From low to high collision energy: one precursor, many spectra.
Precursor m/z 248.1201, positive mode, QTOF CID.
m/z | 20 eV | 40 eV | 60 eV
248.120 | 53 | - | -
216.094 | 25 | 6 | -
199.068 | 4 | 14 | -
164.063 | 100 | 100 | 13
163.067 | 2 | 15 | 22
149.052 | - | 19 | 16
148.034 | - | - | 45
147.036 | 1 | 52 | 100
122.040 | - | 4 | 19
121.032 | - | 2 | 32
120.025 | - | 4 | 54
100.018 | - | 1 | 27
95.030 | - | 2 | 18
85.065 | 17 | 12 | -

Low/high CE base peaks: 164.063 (C8H7FN3+) / 147.036 (C8H4FN2+).
Question: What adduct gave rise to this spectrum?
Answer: [M+H]+
Question: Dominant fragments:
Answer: 216.094 C12H11FN3+; 199.068 C12H8FN2+; 164.063 C8H7FN3+; 149.052 C8H6FN2+; 147.036 C8H4FN2+; 85.065 C5H9O+
Question: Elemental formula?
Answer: C13H14FN3O
Question: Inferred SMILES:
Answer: COC1(C)CC1Nc1ncnc2ccc(F)cc12
